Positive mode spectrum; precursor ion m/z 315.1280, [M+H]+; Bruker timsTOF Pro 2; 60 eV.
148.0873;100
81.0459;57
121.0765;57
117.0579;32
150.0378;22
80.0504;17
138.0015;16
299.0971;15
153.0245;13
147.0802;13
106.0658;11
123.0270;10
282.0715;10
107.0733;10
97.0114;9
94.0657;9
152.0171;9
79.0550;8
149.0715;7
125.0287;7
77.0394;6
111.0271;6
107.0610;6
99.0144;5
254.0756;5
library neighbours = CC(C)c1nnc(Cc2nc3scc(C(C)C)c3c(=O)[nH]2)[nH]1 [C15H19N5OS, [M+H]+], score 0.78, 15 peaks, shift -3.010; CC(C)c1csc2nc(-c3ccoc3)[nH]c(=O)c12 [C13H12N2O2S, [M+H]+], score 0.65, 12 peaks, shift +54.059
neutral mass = 314.1201
candidate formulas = C16H24ClO2P (+1.5 ppm), C16H18N4OS (+1.9 ppm), C13H25ClFO3P (-2.1 ppm), C18H19ClN2O (+6.8 ppm), C8H17ClF2N8O (+8.1 ppm); 46 CHNOPSFCl formulas within 10 ppm
formula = C16H18N4OS
fragments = 299.0971 C15H15N4OS+; 282.0715 C15H12N3OS+; 121.0765 C7H9N2+; 107.0610 C6H7N2+; 106.0658 C7H8N+
rdbe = 10
groups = thiophene, pyrimidine
name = 2-[(4,6-dimethylpyrimidin-2-yl)methyl]-5-(propan-2-yl)-3H,4H-thieno[2,3-d]pyrimidin-4-one
smiles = Cc1cc(C)nc(Cc2nc3scc(C(C)C)c3c(=O)[nH]2)n1
